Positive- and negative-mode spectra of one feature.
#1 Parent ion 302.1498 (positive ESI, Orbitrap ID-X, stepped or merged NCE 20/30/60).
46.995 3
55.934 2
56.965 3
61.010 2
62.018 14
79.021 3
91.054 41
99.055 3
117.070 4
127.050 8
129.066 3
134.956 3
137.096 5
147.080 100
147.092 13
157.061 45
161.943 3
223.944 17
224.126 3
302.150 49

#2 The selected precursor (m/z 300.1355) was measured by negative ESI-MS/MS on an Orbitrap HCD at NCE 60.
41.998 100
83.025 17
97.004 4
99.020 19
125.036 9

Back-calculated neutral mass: 301.1425 from 302.1498 as [M+H]+; 301.1428 from 300.1355 as [M-H]-.
Candidate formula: C16H19N3O3
Which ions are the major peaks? from the [M-H]- precursor, 125.036 C5H5N2O2-; 99.020 C3H3N2O2-; 97.004 C3HN2O2-; 83.025 C3H3N2O-; 41.998 CNO-
Putative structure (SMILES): N1(C2CN(C(=O)c3ccc(CCC)cc3)C2)C(=O)CNC1=O
Compound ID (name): 3-[1-(4-propylbenzoyl)azetidin-3-yl]imidazolidine-2,4-dione
